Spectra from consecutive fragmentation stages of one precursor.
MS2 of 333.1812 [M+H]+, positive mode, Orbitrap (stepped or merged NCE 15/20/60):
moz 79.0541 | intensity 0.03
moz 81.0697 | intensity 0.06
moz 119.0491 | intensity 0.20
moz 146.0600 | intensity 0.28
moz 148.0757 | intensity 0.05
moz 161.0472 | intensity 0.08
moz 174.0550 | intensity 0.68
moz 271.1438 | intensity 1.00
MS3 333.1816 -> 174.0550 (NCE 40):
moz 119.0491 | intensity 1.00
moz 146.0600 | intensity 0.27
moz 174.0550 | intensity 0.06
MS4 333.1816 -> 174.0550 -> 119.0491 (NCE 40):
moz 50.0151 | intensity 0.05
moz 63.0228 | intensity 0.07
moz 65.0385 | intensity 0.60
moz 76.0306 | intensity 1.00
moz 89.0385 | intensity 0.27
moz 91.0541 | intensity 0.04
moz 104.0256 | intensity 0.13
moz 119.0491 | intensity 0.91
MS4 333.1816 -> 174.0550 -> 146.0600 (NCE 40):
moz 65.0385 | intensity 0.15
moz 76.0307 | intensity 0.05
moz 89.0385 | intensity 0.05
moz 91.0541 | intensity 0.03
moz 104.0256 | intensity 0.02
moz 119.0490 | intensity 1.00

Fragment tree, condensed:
C18H25N2O4+ -(C8H17NO2)-> C10H8NO2+ -(C2HNO)-> C8H7O+
C18H25N2O4+ -(C8H17NO2)-> C10H8NO2+ -(CO)-> C9H8NO+
Anyone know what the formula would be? C18H24N2O4. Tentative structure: COc1ccc2cc(C(=O)NCC3(OCCO)CCCC3)[nH]c2c1.
